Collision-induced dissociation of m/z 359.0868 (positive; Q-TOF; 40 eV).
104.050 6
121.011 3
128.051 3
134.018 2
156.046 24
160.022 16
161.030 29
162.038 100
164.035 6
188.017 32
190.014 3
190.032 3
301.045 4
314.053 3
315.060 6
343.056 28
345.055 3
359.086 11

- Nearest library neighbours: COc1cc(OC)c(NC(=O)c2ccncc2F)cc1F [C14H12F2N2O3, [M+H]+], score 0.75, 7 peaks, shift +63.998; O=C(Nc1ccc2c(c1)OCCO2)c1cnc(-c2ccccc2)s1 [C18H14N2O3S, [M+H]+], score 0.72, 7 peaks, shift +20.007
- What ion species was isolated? [M+H]+
- Elemental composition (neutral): C18H15FN2O3S
- Annotated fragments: 188.017 C10H6NOS+, 162.038 C9H8NS+, 161.030 C9H7NS+
- Resolved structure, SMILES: COc1cc(F)c(NC(=O)c2cnc(-c3ccccc3)s2)cc1OC
